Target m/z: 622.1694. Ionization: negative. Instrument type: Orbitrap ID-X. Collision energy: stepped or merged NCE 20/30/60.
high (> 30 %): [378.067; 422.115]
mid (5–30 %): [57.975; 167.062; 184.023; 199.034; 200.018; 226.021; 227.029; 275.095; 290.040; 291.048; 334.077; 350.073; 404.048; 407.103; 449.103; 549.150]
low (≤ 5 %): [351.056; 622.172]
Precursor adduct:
[M-H]-
Possible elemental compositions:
C29H27F2N7O5S (+0.7 ppm), C32H32ClF2N5S2 (+1.8 ppm), C22H36ClFN9O3PS2 (-4.2 ppm), C30H31F5N3O2PS (-4.5 ppm); 425 CHNOPSFCl formulas within 5 ppm
Suggest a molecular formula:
C29H27F2N7O5S
Major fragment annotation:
549.150 C27H23F2N6O3S-
Which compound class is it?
Benzene and substituted derivatives / N-phenylureas
Structural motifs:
methoxy, tertiary amine, urea, benzene ring, thiophene, pyrimidine, aryl fluoride
Structure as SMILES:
CONC(=O)Nc1ccc(-c2sc3c(c2CN(C)C)c(=O)n(-c2ccc(OC)nn2)c(=O)n3Cc2c(F)cccc2F)cc1
Compound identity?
Relugolix
